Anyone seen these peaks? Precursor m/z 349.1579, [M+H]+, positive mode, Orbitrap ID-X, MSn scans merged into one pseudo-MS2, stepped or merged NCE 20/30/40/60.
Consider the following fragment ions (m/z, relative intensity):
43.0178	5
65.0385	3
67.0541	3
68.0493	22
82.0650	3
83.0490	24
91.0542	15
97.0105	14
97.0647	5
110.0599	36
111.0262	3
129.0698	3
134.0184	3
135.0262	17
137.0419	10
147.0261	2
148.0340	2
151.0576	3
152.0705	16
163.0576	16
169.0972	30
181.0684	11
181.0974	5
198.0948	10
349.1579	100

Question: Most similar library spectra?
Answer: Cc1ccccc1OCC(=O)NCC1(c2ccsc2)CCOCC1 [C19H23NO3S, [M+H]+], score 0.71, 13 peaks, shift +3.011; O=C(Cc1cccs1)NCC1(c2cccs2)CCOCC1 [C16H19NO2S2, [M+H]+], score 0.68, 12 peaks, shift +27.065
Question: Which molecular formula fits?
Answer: C18H24N2O3S
Question: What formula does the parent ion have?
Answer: C18H25N2O3S+
Question: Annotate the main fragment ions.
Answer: 169.0972 C8H13N2O2+; 110.0599 C6H8NO+; 83.0490 C5H7O+
Question: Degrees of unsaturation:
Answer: 8
Question: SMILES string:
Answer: Cc1noc(C)c1CCC(=O)NCC1(c2ccsc2)CCOCC1
